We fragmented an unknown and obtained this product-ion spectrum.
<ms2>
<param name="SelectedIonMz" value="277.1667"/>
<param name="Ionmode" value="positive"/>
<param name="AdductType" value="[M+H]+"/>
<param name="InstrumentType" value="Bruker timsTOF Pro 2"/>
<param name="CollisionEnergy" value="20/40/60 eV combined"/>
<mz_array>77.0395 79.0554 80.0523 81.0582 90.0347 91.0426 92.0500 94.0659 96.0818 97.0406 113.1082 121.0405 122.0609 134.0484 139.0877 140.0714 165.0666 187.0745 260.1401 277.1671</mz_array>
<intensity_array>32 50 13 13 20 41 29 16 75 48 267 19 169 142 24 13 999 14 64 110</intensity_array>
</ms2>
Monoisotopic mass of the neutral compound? 276.1586. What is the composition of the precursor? C14H21N4O2+. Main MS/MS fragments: 260.1401 C14H18N3O2+, 165.0666 C8H9N2O2+, 134.0484 C7H6N2O+, 122.0609 C7H8NO+, 113.1082 C6H13N2+, 96.0818 C6H10N+, 91.0426 C6H5N+, 79.0554 C6H7+. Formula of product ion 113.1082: C6H13N2+. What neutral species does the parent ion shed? H3N (ammonia) to 260.1401. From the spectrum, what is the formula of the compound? C14H20N4O2. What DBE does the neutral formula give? 7. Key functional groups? methoxy, primary amine, urea, pyridine, pyrrolidine. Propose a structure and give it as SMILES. COCc1ccnc(NC(=O)N2CC3CCC3(N)C2)c1. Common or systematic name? rac-(1R,5S)-1-amino-N-[4-(methoxymethyl)pyridin-2-yl]-3-azabicyclo[3.2.0]heptane-3-carboxamide.
